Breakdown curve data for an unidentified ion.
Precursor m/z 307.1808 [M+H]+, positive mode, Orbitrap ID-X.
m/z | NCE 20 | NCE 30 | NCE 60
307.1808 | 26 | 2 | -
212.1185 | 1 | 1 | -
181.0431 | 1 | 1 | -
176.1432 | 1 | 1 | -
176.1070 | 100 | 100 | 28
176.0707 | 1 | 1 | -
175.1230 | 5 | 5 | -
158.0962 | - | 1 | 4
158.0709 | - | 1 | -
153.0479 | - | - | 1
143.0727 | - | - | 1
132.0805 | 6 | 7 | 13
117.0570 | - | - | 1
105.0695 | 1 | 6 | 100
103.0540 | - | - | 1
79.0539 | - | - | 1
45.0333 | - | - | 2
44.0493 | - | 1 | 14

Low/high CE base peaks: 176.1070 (C11H14NO+) / 105.0695 (C8H9+).
Which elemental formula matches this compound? C20H22N2O. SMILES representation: c1ccc2c(c1)cc(C)n2CCNC(=O)Cc1cccc(C)c1.
